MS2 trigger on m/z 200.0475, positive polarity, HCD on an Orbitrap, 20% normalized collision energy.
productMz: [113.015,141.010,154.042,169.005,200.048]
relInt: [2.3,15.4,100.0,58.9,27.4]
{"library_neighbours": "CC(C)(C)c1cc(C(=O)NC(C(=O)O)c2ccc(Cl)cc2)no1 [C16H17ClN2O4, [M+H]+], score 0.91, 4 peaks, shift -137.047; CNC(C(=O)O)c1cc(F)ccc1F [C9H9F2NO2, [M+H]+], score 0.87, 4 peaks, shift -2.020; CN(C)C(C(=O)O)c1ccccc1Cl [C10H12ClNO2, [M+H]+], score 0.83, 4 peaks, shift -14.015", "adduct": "[M+H]+", "candidate_formulas": "C9H10ClNO2 (+1.1 ppm), C8H10NO3P (+2.0 ppm), C5H11FNO4P (-3.8 ppm), C7H6FN3O3 (+4.5 ppm), C6H11ClFNO3 (-4.7 ppm)", "formula": "C9H10ClNO2", "smiles": "CNC(C(=O)O)c1ccccc1Cl"}
